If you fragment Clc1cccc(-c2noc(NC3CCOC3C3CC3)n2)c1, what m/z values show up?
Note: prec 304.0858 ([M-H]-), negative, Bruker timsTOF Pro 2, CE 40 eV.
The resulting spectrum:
strong (>30%): 115.0302 123.0565 151.0879 194.0135
medium (5-30%): 121.0773 151.0075
weak (<5%): 95.0617 206.0128
Ion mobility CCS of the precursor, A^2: 174.6
